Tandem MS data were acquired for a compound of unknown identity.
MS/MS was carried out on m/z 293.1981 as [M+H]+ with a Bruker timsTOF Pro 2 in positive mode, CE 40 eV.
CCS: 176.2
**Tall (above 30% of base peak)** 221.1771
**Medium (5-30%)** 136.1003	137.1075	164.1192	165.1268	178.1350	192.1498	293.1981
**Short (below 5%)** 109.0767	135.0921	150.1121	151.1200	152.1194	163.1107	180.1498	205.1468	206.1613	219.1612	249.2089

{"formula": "C15H24N4O2", "smiles": "Cc1cc(N2CCN(C(C)C(=O)O)CC2)nc(C(C)C)n1", "name": "2-{4-[6-methyl-2-(propan-2-yl)pyrimidin-4-yl]piperazin-1-yl}propanoic acid"}
